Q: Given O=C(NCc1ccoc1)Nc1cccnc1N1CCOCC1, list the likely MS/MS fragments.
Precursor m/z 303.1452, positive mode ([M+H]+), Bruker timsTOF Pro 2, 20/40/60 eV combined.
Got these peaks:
# abundant
303.1456, 206.0931, 180.1139, 162.0667
# less abundant
136.0874, 134.0717, 120.0560, 81.0336
CCS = 168.5
